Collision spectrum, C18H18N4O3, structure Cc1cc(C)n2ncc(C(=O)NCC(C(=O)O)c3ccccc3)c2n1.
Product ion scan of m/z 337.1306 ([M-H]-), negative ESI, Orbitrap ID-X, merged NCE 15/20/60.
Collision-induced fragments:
41.998/47 = CNO-
65.014/4
146.072/8 = C8H8N3-
189.078/100 = C9H9N4O-
